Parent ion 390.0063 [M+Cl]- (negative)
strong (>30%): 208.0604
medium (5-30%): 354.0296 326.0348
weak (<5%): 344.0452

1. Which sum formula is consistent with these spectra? C16H15Cl2NO4
2. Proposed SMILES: COC(=O)C1=C(C)NC(C)=C(C(=O)O)C1c1cccc(Cl)c1Cl
3. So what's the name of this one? 4-(2,3-Dichlorophenyl)-5-(methoxycarbonyl)-2,6-dimethyl-1,4-dihydropyridine-3-carboxylic acid
4. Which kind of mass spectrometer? Orbitrap ID-X
5. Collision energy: NCE 15%
